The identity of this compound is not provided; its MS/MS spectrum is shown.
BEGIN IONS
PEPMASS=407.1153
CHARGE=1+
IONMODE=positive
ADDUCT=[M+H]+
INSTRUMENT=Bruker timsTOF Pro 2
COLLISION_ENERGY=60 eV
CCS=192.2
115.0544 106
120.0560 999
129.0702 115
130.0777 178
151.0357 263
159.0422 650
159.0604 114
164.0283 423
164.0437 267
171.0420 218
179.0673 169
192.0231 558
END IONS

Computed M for [M+H]+: 407.1153 - 1.0073 = 406.1080
Q: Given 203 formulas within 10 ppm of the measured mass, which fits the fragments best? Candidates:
C21H15FN4O4 +0.7 ppm, 100%
C19H17F3N4OS +1.2 ppm, 100%
C11H13F3N10O4 +1.7 ppm, 100%
C17H14N10OS +1.8 ppm, 100%
Fragment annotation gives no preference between C19H17F3N4OS and C21H15FN4O4; C19H17F3N4OS is the formula (+1.2 ppm, RDBE 12).
Working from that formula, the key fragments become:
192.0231 C8H6N3OS+, loss of C11H12F3N
171.0420 C9H6F3+, loss of C10H12N4OS
159.0604 C11H8F+, loss of C8H10F2N4OS
159.0422 C8H6F3+, loss of C11H12N4OS
151.0357 C9H5F2+, loss of C10H13FN4OS
129.0702 C10H9+, loss of C9H9F3N4OS
115.0544 C9H7+, loss of C10H11F3N4OS
Fragment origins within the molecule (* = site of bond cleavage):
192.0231 *C(=O)c1csc(-c2cnn(C)c2)n1
129.0702 *CC1(c2cccc(*)c2)CC1
115.0544 *c1cccc(C2(*)CC2)c1
Spectrum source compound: c1ccc(C2(CNC(=O)c3csc(-c4cnn(C)c4)n3)CC2)cc1C(F)(F)F, C19H17F3N4OS.
